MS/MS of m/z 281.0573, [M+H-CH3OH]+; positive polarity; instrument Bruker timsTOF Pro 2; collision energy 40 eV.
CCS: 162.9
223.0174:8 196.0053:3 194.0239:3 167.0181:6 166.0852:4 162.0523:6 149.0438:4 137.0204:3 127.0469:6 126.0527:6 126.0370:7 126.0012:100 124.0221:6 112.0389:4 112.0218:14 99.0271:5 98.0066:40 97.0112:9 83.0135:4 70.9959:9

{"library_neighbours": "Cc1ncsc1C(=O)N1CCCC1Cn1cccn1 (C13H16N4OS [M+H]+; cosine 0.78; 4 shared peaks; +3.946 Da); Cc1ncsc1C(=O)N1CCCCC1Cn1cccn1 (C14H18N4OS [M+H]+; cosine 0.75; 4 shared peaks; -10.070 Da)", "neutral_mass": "312.0755", "formula": "C11H15F3N2O3S", "fragments": "126.0527 C4H7F3N+, 126.0012 C5H4NOS+, 112.0218 C5H6NS+", "smiles": "COCCN(CC(F)(F)F)C(=O)c1scnc1COC"}
